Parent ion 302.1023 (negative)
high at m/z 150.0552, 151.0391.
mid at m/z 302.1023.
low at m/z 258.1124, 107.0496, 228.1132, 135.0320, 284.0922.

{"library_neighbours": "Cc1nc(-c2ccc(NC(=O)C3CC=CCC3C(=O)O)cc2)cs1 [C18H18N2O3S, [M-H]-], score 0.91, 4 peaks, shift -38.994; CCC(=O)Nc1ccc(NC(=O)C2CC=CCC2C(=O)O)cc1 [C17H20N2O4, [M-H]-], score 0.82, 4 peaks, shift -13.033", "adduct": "[M-H]-", "neutral_mass": "303.1107", "candidate_formulas": "C17H18FNOS (+0.9 ppm), C16H17NO5 (-3.6 ppm), C12H13F4N5 (-3.7 ppm), C8H19ClFN5O4 (-4.6 ppm); 17 CHNOPSFCl formulas within 5 ppm", "formula": "C16H17NO5", "precursor_ion": "C16H16NO5-", "fragments": "151.0391 C8H7O3-, 150.0552 C8H8NO2-", "smiles": "COC(=O)c1ccc(NC(=O)C2CC=CCC2C(=O)O)cc1", "instrument": "Orbitrap ID-X", "collision_energy": "20% (normalized)"}
